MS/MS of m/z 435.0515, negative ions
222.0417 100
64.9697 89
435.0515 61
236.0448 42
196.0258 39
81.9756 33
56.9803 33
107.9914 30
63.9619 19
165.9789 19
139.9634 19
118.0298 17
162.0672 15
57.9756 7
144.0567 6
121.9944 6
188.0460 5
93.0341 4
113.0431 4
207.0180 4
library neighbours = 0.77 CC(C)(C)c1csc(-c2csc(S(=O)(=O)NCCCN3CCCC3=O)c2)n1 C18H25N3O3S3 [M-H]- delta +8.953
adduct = [M-H]-
formula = C19H20N2O4S3
precursor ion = C19H19N2O4S3-
fragments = 222.0417 C11H12NS2-; 207.0180 C10H9NS2-; 165.9789 C7H4NS2-; 118.0298 C7H4NO-; 93.0341 C6H5O-; 81.9756 C3NS-; 64.9697 HO2S-; 63.9619 O2S-
name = N-[(2H-1,3-BENZODIOXOL-5-YL)METHYL]-4-(4-TERT-BUTYL-1,3-THIAZOL-2-YL)THIOPHENE-2-SULFONAMIDE
smiles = CC(C)(C)c1csc(-c2csc(S(=O)(=O)NCc3ccc4c(c3)OCO4)c2)n1
instrument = Orbitrap ID-X, MSn scans merged into one pseudo-MS2
collision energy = stepped or merged NCE 20/40/45/60
